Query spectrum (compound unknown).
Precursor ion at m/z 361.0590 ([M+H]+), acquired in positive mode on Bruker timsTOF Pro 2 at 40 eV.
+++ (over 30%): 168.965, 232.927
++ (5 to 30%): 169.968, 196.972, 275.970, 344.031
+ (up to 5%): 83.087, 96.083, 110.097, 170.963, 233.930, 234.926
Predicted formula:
C14H21BrN2O2S
What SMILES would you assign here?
Cc1cc(S(=O)(=O)N2CCCC(C(C)N)C2)ccc1Br
